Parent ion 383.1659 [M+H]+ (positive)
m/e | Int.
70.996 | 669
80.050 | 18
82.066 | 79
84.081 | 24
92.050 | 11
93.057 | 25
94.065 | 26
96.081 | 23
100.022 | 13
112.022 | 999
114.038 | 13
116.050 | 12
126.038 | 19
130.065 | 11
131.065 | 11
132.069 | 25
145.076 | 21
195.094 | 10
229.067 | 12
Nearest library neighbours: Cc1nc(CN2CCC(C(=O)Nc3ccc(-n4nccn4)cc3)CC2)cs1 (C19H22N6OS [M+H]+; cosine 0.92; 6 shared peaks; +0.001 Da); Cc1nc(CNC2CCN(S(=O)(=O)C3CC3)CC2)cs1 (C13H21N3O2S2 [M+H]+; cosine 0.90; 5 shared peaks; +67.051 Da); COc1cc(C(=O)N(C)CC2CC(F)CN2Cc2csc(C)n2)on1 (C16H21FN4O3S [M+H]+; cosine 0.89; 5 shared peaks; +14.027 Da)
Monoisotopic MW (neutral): 382.1576
Formula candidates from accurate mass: C15H25ClF2N4O3 (+0.8 ppm), C17H29Cl2FN2O2 (-1.0 ppm), C19H22N6OS (+2.7 ppm), C16H18N10O2 (-7.3 ppm); 98 CHNOPSFCl formulas within 10 ppm
What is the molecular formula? C19H22N6OS
Major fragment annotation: 112.022 C5H6NS+; 82.066 C5H8N+
Structure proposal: Cc1nc(CN2CCC(C(=O)Nc3cccc(-n4ccnn4)c3)CC2)cs1
Best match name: 1-[(2-methyl-1,3-thiazol-4-yl)methyl]-N-[3-(1H-1,2,3-triazol-1-yl)phenyl]piperidine-4-carboxamide
Which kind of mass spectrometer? Bruker timsTOF Pro 2
CE: 60 eV
Collision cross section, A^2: 192.2
